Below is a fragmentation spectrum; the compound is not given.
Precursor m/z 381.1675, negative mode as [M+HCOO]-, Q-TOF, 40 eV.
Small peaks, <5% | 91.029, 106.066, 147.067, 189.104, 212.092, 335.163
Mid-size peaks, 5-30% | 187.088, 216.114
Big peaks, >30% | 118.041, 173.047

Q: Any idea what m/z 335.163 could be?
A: C18H19N6O-
Q: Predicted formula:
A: C18H20N6O
Q: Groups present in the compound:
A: aniline nitrogen, urea, benzene ring, pyridine, pyrrolidine
Q: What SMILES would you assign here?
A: O=C(NCc1nnc2ccccn12)NC1CCN(c2ccccc2)C1
